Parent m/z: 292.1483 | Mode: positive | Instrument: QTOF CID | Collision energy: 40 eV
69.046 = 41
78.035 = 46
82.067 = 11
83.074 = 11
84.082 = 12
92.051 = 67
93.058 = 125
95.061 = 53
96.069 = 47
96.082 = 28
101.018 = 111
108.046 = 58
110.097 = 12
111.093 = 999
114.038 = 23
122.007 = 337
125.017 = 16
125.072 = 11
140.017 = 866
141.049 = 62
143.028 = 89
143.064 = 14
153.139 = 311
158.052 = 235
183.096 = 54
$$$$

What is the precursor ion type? [M+H]+
Assigned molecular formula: C15H21N3OS
Give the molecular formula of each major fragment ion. 158.052 C6H10N2OS+, 153.139 C9H17N2+, 140.017 C6H6NOS+, 122.007 C6H4NS+, 111.093 C6H11N2+
Functional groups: pyridine, imidazole
Propose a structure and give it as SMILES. CC(C)c1cnc(S(=O)Cc2ccccn2)n1C(C)C
Which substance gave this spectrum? 2-({[1,5-bis(propan-2-yl)-1H-imidazol-2-yl]sulfinyl}methyl)pyridine
